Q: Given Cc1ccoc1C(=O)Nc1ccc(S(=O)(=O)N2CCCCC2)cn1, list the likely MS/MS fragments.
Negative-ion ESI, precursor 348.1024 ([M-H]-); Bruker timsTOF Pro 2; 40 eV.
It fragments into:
abundant, > 30 %: 172.064, 200.059. less abundant, 5–30 %: 119.025, 171.056, 182.987, 240.081, 266.061, 348.103. low abundance, ≤ 5 %: 81.035, 91.030, 118.016, 155.999, 157.053, 199.051, 216.053.
Collision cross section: 187.1
